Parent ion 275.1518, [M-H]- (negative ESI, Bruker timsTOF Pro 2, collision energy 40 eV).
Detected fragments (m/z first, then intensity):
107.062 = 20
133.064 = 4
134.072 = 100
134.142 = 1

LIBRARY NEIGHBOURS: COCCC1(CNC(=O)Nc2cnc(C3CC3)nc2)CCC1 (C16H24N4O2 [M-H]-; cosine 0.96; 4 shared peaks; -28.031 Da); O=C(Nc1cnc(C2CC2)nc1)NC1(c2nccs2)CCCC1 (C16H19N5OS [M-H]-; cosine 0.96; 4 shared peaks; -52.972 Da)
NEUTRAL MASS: 276.1586
CANDIDATE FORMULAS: C14H20N4O2 (+1.6 ppm), C14H28OS2 (+3.3 ppm), C9H21ClN8 (+4.7 ppm), C13H25ClN2O2 (-5.0 ppm), C13H24O6 (+6.5 ppm); 8 CHNOPSFCl formulas within 10 ppm
FORMULA: C14H20N4O2
FRAGMENTS: 134.072 C7H8N3-, 107.062 C6H7N2-
SMILES: COC1(CNC(=O)Nc2cnc(C3CC3)nc2)CCC1
